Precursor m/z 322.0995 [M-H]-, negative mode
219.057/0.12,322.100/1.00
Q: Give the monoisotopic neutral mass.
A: 323.1070
Q: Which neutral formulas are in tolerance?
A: C18H14FN3O2 (-0.7 ppm), C9H16F2N7O2P (-1.1 ppm), C8H20F2N3O6P (+3.1 ppm); 27 CHNOPSFCl formulas within 5 ppm
Q: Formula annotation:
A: C18H14FN3O2
Q: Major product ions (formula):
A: 219.057 C11H8FN2O2-
Q: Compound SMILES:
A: N#Cc1ccc(C(=O)NC2CCN(c3ccc(F)cc3)C2=O)cc1
Q: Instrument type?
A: Orbitrap ID-X
Q: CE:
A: NCE 20
